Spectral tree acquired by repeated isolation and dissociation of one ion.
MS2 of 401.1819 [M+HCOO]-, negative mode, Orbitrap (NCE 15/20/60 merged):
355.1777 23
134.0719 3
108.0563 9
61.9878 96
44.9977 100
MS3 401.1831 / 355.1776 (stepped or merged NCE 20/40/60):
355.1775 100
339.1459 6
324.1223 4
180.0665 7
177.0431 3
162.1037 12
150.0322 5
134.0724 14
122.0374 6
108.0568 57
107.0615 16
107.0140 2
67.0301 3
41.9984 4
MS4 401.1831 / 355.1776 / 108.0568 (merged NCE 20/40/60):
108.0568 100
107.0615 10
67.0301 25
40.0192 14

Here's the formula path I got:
C20H25N4O5-, minus CH2O2 gives C19H23N4O3-, minus C14H17NO3 gives C5H6N3-
- Predicted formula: C19H24N4O3
- Write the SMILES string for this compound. COc1ccc(C(=O)N2CCC(Nc3ccnc(C)n3)CC2)cc1OC
